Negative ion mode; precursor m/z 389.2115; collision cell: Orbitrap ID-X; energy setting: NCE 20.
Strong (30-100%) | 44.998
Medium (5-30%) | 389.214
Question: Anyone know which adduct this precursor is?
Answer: [M+HCOO]-
Question: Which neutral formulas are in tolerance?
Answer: C17H32N2O3S (-0.2 ppm), C20H28F4 (+1.7 ppm), C14H30F2N2O5 (+3.0 ppm), C18H33O4P (+4.8 ppm); 12 CHNOPSFCl formulas within 5 ppm
Question: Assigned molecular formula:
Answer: C17H32N2O3S
Question: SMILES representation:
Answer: CC1CCCCC1CCNC(=O)NC1CCCC(S(C)(=O)=O)C1
